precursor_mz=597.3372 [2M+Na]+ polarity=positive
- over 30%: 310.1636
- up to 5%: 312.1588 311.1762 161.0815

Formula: C15H21N5O
Smiles: CCc1nn(C)c2[nH]nc(NC(=O)C3CC4CCC3C4)c12
Instrument: Bruker timsTOF Pro 2
Collision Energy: 20/40/60 eV combined
Ccs: 248.5
